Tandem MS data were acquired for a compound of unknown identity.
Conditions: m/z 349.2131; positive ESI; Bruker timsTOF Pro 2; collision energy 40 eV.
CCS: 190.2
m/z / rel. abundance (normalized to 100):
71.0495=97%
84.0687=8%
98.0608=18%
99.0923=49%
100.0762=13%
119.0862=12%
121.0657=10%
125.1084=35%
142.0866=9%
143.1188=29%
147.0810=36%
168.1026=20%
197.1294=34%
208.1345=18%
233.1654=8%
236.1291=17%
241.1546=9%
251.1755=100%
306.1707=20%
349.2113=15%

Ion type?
[M+H]+
Monoisotopic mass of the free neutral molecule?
348.2049
Ion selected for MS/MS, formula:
C19H29N2O4+
Main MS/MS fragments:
306.1707 C17H24NO4+; 251.1755 C14H23N2O2+; 197.1294 C10H17N2O2+; 147.0810 C10H11O+; 143.1188 C7H15N2O+; 125.1084 C7H13N2+; 99.0923 C5H11N2+; 71.0495 C4H7O+
Give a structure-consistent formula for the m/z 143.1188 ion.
C7H15N2O+
What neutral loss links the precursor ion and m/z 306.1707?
C2H5N
Chemical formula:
C19H28N2O4
Sum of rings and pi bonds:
7
Contained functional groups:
amide, alcohol, tertiary amine, benzene ring, piperazine
Give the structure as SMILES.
Cc1ccc(OCC(O)CN2CCN(C(=O)C3CCCO3)CC2)cc1
